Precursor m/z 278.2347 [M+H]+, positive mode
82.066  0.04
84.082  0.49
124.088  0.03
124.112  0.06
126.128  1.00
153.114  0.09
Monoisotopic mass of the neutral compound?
277.2266
State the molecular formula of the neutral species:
C15H27N5
Peak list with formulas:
153.114 C7H13N4+, 126.128 C8H16N+, 124.112 C8H14N+, 84.082 C5H10N+, 82.066 C5H8N+
What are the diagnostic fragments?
84.082 = tetrahydropyridinium (piperidine type)
Connectivity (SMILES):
CC(C)N1CCC(N(C)c2ccnc(N(C)C)n2)CC1
Which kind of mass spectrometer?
Bruker timsTOF Pro 2
CE:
40 eV
CCS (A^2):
172.2
